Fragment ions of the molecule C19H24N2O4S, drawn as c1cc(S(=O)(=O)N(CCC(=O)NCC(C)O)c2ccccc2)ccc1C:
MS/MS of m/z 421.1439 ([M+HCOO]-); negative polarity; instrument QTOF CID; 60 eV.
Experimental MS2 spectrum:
strong (>30%): 92.0510 246.0590
medium (5-30%): 182.0966 182.1005 246.0709
weak (<5%): 182.0939
Collision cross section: 193.4
